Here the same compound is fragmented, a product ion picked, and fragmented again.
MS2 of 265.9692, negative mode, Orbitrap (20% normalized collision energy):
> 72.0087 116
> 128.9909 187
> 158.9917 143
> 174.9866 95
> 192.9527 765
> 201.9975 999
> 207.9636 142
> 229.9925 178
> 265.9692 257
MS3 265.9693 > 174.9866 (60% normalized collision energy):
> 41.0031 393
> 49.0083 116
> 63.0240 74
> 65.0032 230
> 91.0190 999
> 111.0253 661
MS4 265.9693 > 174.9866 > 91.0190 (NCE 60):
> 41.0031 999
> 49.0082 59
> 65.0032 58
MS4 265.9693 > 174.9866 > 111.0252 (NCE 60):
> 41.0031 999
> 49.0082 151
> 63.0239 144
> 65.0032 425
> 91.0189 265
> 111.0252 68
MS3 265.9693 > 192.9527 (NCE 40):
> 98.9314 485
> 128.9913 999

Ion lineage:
C8H6ClFNO4S- -(C2H3NO2)-> C6H3ClFO2S-
{"adduct": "[M-H]-", "formula": "C8H7ClFNO4S", "smiles": "O=C(O)CNS(=O)(=O)c1ccc(F)cc1Cl"}
